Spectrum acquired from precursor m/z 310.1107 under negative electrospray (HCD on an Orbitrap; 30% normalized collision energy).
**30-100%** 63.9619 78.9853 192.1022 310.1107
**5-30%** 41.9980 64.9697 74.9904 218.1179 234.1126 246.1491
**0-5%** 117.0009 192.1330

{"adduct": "[M-H]-", "precursor_ion": "C15H20NO4S-", "formula": "C15H21NO4S", "groups": "amide; benzene ring", "smiles": "CCCCOc1ccc(C(=O)NC2CCS(=O)(=O)C2)cc1"}
